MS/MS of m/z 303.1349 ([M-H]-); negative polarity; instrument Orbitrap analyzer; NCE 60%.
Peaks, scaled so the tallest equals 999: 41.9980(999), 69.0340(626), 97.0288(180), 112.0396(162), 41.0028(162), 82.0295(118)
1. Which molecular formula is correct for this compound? C16H20N2O4
2. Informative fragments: 41.9980 = cyanate
3. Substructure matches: amide, alcohol, furan
4. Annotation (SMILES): Cc1noc(C)c1CC(=O)NCC1(O)CCCc2occc21
5. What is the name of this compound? 2-(3,5-dimethyl-1,2-oxazol-4-yl)-N-[(4-hydroxy-4,5,6,7-tetrahydro-1-benzofuran-4-yl)methyl]acetamide
